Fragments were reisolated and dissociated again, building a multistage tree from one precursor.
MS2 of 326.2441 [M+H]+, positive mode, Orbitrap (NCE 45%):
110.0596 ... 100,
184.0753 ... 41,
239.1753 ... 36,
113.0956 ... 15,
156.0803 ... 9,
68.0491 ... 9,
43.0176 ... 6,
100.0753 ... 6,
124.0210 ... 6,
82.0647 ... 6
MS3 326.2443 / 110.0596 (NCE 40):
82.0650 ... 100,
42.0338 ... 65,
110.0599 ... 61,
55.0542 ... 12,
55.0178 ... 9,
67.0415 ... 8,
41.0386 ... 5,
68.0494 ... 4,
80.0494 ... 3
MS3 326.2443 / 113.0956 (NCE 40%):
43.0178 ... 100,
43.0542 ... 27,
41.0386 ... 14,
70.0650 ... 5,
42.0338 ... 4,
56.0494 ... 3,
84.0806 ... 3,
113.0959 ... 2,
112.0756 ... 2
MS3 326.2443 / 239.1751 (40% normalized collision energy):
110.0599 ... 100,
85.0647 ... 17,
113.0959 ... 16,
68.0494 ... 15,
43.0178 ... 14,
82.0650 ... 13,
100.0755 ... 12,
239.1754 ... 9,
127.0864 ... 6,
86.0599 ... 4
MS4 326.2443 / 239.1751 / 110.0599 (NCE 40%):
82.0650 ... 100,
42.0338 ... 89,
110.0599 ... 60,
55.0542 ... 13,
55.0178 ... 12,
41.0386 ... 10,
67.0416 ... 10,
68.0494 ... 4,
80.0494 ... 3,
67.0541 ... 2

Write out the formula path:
C17H32N3O3+, minus C11H24N2O2 gives C6H8NO+
C17H32N3O3+, minus C10H19N3O2 gives C7H13O+
C17H32N3O3+, minus C4H9NO gives C13H23N2O2+, minus C7H15NO gives C6H8NO+
Give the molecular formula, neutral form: C17H31N3O3. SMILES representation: CC(NC1CC(=O)N(CCN2CCOCC2)C1)C1(C)CCCO1.
